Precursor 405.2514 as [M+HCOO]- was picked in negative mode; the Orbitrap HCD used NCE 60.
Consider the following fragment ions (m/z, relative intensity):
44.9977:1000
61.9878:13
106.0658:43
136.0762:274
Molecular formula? C20H32N4O2
Structure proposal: COCc1cccc(NC(=O)NC2CCN(C3CCN(C)CC3)CC2)c1
